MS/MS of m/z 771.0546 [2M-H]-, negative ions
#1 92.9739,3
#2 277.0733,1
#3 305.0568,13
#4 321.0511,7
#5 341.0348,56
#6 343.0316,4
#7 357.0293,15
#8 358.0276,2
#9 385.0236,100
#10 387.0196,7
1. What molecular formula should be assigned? C13H14ClF3N2O4S
2. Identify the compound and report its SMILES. O=C(O)CN1CCN(S(=O)(=O)c2cc(C(F)(F)F)ccc2Cl)CC1
3. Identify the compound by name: 2-{4-[2-chloro-5-(trifluoromethyl)benzenesulfonyl]piperazin-1-yl}acetic acid
4. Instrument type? Bruker timsTOF Pro 2
5. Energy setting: 40 eV
6. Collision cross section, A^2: 242.1
